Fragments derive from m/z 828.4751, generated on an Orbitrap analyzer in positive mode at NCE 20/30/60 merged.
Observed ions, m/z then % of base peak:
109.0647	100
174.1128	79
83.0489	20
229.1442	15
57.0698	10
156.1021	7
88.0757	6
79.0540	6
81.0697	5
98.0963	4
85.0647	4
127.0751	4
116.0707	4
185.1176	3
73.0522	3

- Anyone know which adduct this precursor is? [M+H]+
- What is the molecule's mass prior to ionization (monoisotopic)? 827.4667
- Suggest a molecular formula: C42H69NO15
- Formula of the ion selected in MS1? C42H70NO15+
- What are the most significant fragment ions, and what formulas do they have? 174.1128 C8H16NO3+, 109.0647 C7H9O+, 83.0489 C5H7O+
- Compute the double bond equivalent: 9
- Superclass/class: Carbohydrates and carbohydrate conjugates
- Elucidated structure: COC1C(OC(C)=O)CC(=O)OC(C)CC=CC=CC(O)C(C)CC(CC=O)C1OC1OC(C)C(OC2CC(C)(O)C(OC(=O)CC(C)C)C(C)O2)C(N(C)C)C1O
- Library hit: josamycin
